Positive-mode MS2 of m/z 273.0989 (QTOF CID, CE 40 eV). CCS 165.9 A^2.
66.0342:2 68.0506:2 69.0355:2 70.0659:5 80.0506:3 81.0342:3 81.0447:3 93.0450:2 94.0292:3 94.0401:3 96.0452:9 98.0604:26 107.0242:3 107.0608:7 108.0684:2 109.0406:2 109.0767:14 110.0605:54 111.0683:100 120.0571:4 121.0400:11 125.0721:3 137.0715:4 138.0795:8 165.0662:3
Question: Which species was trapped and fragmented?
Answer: [M+H]+
Question: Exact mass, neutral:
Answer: 272.0909
Question: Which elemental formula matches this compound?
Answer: C13H12N4O3
Question: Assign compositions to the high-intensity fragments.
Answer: 138.0795 C7H10N2O+, 137.0715 C7H9N2O+, 125.0721 C6H9N2O+, 121.0400 C6H5N2O+, 109.0767 C6H9N2+, 107.0608 C6H7N2+, 94.0292 C5H4NO+
Question: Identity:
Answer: 3-{[3-(furan-2-yl)-1,2,4-oxadiazol-5-yl]methyl}-5,6-dimethyl-3,4-dihydropyrimidin-4-one
Question: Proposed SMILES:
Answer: Cc1ncn(Cc2nc(-c3ccco3)no2)c(=O)c1C
